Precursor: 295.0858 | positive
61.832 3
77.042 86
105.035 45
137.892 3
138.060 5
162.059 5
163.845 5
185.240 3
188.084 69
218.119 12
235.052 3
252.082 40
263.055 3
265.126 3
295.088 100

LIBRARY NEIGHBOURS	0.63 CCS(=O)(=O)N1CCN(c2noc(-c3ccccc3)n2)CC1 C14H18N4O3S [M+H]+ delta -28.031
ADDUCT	[M+H]+
CANDIDATE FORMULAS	C12H14N4O3S (-0.5 ppm), C12H11F5N2O (-2.1 ppm), C11H19Cl2F3O (+6.9 ppm), C11H17Cl2FN4 (-9.9 ppm); 51 CHNOPSFCl formulas within 10 ppm
FORMULA	C12H14N4O3S
FRAGMENTS	252.082 C11H14N3O2S+, 218.119 C11H14N4O+, 138.060 C4H12NO2S+
NAME	5-(5-phenyl-1,2,4-oxadiazol-3-yl)-1lambda6,2,5-thiadiazepane-1,1-dione
SMILES	n1c(N2CCNS(=O)(=O)CC2)noc1-c1ccccc1
INSTRUMENT	Bruker timsTOF Pro 2
COLLISION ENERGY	20/40/60 eV combined
CCS	230.9
